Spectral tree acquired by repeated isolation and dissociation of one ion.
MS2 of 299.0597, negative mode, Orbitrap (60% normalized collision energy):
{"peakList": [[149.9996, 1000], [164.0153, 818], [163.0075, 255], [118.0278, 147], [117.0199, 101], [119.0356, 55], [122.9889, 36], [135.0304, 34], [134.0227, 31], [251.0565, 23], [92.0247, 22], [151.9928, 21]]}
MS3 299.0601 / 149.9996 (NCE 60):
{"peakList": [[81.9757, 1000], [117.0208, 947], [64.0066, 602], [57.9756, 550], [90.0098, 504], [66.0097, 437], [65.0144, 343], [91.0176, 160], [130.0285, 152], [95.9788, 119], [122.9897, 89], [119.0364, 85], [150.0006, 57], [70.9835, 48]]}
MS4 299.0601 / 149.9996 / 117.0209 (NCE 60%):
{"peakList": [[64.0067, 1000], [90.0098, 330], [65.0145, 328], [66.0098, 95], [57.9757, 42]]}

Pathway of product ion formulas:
C14H11N4O2S-, minus C9H9O2 gives C5H2N4S-, minus HS gives C5HN4-
adduct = [M-H]-
formula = C14H12N4O2S
smiles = COc1ccc(C(=O)CSc2ncnc3nc[nH]c23)cc1
